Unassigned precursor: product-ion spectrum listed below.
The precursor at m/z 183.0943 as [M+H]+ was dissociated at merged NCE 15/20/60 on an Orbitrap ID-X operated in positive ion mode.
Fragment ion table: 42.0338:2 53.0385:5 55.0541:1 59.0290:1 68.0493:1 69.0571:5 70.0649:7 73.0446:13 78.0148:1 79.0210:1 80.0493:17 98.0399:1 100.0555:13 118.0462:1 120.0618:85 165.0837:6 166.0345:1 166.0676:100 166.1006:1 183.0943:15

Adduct [M+H]+ -> M = 183.0943 - 1.0073 = 182.0870 Da
My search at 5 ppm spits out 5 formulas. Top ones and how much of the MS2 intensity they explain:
C7H16FO2P -0.9 ppm, 8%
C6H12F2N2O2 +1.9 ppm, 85%
C9H14N2S -4.1 ppm, 14%
Anyone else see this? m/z 120.0618 fits C5H8F2N+ from C6H12F2N2O2 but nothing from C9H14N2S.
The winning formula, C6H12F2N2O2, shows a +1.9 ppm deviation and RDBE 1.
Consistent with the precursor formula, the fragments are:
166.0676 C6H10F2NO2+, loss of ammonia (H3N)
165.0837 C6H11F2N2O+, loss of water (H2O)
120.0618 C5H8F2N+, loss of CH5NO2
100.0555 C5H7FN+, loss of CH6FNO2
70.0649 C4H8N+, loss of C2H5F2NO2
Output: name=Eflornithine; formula=C6H12F2N2O2; smiles=NCCCC(N)(C(=O)O)C(F)F
